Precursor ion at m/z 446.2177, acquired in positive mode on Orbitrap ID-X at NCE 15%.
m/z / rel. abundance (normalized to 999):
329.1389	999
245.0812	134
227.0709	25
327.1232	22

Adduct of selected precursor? [M+NH4]+. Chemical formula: C24H28O7. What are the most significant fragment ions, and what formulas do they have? 329.1389 C19H21O5+; 245.0812 C14H13O4+. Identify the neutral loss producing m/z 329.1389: C5H11NO2. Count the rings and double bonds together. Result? 11. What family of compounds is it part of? Coumarins and derivatives / Pyranocoumarins. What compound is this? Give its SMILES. CC(C)=CC(=O)OC1c2c(ccc3ccc(=O)oc23)OC(C)(C)C1OC(=O)CC(C)C. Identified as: [8,8-dimethyl-10-(3-methylbut-2-enoyloxy)-2-oxo-9,10-dihydropyrano[2,3-f]chromen-9-yl] 3-methylbutanoate. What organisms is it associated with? Glehnia littoralis.
